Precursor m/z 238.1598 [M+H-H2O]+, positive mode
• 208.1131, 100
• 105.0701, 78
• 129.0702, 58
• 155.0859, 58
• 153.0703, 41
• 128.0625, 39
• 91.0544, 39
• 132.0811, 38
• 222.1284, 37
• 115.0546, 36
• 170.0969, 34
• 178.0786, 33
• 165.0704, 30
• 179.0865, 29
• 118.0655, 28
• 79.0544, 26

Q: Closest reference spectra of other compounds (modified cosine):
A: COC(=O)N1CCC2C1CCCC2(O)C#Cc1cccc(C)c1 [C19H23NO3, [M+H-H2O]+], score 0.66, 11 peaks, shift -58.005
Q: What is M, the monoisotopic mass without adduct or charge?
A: 255.1623
Q: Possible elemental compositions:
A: C14H22FNO2 (-1.4 ppm), C9H23ClFN5 (+1.9 ppm), C17H21NO (+3.0 ppm), C7H19F2N7O (+4.6 ppm); 5 CHNOPSFCl formulas within 5 ppm
Q: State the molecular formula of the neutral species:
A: C17H21NO
Q: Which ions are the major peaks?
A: 208.1131 C15H14N+, 155.0859 C12H11+, 153.0703 C12H9+, 129.0702 C10H9+, 105.0701 C8H9+
Q: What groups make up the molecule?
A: alcohol; secondary amine; benzene ring; pyrrolidine; alkyne
Q: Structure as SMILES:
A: Cc1cccc(C#CC2(O)CCCC3NCCC32)c1
Q: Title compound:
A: UNII-3I7Q54OZV9
Q: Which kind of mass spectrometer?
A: Orbitrap ID-X
Q: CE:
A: NCE 60
